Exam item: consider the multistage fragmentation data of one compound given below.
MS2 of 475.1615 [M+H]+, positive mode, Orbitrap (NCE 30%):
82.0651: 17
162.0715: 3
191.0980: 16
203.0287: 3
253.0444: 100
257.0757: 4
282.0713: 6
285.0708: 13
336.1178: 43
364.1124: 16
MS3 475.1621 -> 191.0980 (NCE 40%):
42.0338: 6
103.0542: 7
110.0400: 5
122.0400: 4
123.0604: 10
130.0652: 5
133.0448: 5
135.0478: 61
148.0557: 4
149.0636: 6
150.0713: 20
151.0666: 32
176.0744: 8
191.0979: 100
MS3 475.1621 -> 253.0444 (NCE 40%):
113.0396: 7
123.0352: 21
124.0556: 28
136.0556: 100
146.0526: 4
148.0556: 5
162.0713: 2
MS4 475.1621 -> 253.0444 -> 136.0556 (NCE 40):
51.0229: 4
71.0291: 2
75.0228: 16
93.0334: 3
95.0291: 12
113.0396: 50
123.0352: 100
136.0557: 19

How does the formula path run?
C23H25F2N4O3S+ -(C12H13FN2O3S)-> C11H12FN2+
C23H25F2N4O3S+ -(C12H15FN2O)-> C11H10FN2O2S+ -(C3H3NO2S)-> C8H7FN+
FORMULA	C23H24F2N4O3S
NAME	N-(2-fluorophenyl)-1-{[1-(4-fluorophenyl)-3,5-dimethyl-1H-pyrazol-4-yl]sulfonyl}piperidine-4-carboxamide
SMILES	Cc1nn(-c2ccc(F)cc2)c(C)c1S(=O)(=O)N1CCC(C(=O)Nc2ccccc2F)CC1
